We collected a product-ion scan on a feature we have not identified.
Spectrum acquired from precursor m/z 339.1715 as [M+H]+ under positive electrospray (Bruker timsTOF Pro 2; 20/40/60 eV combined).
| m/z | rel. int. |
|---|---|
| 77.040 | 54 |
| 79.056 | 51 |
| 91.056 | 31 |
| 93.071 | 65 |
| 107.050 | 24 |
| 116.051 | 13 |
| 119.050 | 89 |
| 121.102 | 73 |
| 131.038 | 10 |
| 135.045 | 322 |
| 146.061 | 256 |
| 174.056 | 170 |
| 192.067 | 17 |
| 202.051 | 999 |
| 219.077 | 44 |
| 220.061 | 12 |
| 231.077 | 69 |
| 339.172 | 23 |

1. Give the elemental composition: C20H22N2O3
2. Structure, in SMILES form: COc1ccc(-c2ocnc2C(=O)N2CC3(CCC3)C2C2CC2)cc1
